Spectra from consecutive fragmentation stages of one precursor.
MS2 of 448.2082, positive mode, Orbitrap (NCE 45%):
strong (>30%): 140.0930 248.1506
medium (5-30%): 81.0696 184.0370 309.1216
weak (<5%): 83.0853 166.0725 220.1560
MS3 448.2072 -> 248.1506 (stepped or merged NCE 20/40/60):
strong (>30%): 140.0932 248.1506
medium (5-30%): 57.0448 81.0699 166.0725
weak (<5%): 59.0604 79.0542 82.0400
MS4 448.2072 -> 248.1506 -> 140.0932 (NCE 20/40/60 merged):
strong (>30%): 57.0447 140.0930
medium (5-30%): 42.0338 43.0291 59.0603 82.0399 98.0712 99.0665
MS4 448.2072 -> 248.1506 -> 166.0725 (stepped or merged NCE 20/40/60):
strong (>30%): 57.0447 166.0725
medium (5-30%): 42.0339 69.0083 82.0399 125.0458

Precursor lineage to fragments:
C21H25F3N7O+ -(C9H7F3N2)-> C12H18N5O+ -(C7H8O)-> C5H10N5+
adduct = [M+H]+
formula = C21H24F3N7O
smiles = CNc1nc(C)nc(NC2CCCC(C(=O)NCc3ccc(C#N)cc3C(F)(F)F)C2)n1
